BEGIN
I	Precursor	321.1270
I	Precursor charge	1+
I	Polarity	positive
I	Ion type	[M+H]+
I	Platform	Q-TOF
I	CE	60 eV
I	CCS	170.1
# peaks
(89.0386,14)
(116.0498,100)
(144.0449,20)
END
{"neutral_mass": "320.1195", "candidate_formulas": "C16H20N2O3S (+0.8 ppm), C12H23ClF2O5 (-1.5 ppm), C10H22F2N2O5S (-6.3 ppm); 55 CHNOPSFCl formulas within 10 ppm", "formula": "C16H20N2O3S", "fragments": "144.0449 C9H6NO+, 116.0498 C8H6N+", "smiles": "c1(C(=O)N(C)C2CCCC2S(C)(=O)=O)ccc2[nH]ccc2c1"}
